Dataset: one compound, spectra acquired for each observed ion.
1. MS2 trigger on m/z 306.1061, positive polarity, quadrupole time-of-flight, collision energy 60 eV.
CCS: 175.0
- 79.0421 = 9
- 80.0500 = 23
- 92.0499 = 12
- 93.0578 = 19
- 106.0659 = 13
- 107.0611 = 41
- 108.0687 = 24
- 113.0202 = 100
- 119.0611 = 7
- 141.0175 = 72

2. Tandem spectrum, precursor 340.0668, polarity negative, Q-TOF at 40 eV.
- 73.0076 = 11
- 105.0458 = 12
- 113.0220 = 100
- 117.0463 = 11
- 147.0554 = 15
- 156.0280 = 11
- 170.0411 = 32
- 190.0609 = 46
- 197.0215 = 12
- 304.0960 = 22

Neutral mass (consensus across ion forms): 305.0988 from 306.1061 as [M+H]+; 305.0974 from 340.0668 as [M+Cl]-
Formula: C15H13F2N3O2
Fragments: from the [M+H]+ precursor, 113.0202 C6H3F2+; 108.0687 C6H8N2+; 93.0578 C6H7N+; 92.0499 C6H6N+; 80.0500 C5H6N+
Smiles: O=C(CNC(=O)c1cc(F)cc(F)c1)NCc1ccncc1
